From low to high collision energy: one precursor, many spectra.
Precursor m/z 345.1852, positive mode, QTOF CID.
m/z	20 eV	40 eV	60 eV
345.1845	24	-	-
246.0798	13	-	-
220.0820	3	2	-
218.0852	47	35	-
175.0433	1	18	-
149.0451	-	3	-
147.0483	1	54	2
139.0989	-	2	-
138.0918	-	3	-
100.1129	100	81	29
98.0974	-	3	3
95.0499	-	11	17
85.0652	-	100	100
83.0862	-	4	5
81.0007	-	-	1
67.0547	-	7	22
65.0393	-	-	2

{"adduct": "[M+H]+", "fragments": "246.0798 C10H16NO4S+; 218.0852 C9H16NO3S+; 175.0433 C7H11O3S+; 147.0483 C6H11O2S+; 100.1129 C6H14N+; 95.0499 C6H7O+; 67.0547 C5H7+", "formula": "C16H28N2O4S", "smiles": "CC(NC(=O)C1(S(C)(=O)=O)CCCC1)C(=O)N1CCCCC1C"}
